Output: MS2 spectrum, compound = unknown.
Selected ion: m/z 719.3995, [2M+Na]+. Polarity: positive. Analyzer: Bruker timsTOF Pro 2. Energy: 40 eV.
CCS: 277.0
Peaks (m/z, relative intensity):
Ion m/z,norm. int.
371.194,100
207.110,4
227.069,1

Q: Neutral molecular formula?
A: C19H28N2O4
Q: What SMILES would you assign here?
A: C1CN(CCN(C)C(=O)COc2ccc(C=CC)cc2OC)CCO1
